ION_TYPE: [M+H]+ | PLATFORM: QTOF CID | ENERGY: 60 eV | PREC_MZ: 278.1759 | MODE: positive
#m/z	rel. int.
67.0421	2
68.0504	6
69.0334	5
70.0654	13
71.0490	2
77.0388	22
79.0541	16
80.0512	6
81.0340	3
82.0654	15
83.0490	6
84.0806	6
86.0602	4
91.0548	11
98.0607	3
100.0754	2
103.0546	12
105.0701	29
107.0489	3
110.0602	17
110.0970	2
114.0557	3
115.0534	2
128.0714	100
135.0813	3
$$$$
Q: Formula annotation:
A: C16H23NO3
Q: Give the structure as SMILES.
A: Cc1ccc(C)c(OCCCN2CCC(C(=O)O)C2)c1
